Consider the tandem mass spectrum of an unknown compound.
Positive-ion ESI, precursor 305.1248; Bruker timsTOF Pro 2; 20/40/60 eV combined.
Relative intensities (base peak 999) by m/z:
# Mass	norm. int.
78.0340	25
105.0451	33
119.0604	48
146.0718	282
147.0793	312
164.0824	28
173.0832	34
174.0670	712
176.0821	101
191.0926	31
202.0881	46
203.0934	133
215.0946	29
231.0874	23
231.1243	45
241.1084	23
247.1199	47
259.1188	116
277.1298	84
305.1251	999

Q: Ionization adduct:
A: [M+H]+
Q: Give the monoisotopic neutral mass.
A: 304.1172
Q: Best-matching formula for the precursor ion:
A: C14H17N4O4+
Q: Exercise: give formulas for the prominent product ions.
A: 203.0934 C10H11N4O+, 174.0670 C9H8N3O+, 146.0718 C8H8N3+
Q: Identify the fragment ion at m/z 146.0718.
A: C8H8N3+
Q: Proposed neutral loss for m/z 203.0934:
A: C4H6O3
Q: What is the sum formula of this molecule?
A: C14H16N4O4
Q: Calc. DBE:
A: 9
Q: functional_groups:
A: carboxylic acid, amide, pyridine, pyrazole
Q: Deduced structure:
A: O=C(O)C1OCCC1NC(=O)c1cnc2c(c1)c(C)nn2C
Q: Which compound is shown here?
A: rac-(2R,3S)-3-{1,3-dimethyl-1H-pyrazolo[3,4-b]pyridine-5-amido}oxolane-2-carboxylic acid
